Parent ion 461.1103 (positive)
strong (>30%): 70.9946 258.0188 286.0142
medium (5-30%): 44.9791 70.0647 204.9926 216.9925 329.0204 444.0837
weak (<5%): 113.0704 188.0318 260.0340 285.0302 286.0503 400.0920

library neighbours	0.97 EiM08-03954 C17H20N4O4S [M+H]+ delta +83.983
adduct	[M+H]+
formula	C18H19F3N4O5S
fragments	444.0837 C18H17F3N3O5S+, 286.0142 C12H7F3NO2S+, 70.0647 C4H8N+
groups	carboxylic acid, amide, urea, benzene ring, thiazole, trifluoromethyl
smiles	Cc1nc(-c2ccc(OC(F)(F)F)cc2)sc1C(=O)NC(CCCNC(N)=O)C(=O)O
instrument	Orbitrap ID-X
collision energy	stepped or merged NCE 15/20/60
